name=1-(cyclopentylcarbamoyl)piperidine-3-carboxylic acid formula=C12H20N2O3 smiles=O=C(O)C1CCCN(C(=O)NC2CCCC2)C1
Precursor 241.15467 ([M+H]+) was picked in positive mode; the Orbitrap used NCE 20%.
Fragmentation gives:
m/e	INTENSITY [%]
84.08059	3
112.07552	13
130.08611	100
155.08139	2
223.14414	7
241.15462	26
